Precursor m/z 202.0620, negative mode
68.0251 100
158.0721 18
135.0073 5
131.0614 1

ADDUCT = [M-H]-
CANDIDATE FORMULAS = C10H9N3O2 (-1.0 ppm), C7H13ClF3N (+2.0 ppm), C5H10ClN7 (+3.2 ppm)
FORMULA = C10H9N3O2
PRECURSOR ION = C10H8N3O2-
NEUTRAL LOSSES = CO2 (carbon dioxide) to 158.0721
RDBE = 8
SMILES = c1ccc(Cn2cncn2)cc1C(=O)O
INSTRUMENT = Orbitrap ID-X
COLLISION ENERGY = NCE 30
